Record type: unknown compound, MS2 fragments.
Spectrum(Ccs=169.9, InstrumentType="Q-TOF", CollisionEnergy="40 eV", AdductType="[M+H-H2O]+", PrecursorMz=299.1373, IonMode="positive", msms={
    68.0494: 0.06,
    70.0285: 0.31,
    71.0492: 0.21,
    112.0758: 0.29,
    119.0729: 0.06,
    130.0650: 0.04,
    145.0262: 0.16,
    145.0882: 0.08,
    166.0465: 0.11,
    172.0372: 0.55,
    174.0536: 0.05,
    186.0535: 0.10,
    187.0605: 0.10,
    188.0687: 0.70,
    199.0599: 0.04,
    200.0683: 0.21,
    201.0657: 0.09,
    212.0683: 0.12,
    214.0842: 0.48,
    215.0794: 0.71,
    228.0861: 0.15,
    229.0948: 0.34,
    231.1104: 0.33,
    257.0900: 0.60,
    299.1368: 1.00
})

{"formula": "C15H19F3N2O2", "smiles": "O=C(CCCO)N1CCN(c2ccc(C(F)(F)F)cc2)CC1", "name": "4-hydroxy-1-{4-[4-(trifluoromethyl)phenyl]piperazin-1-yl}butan-1-one"}
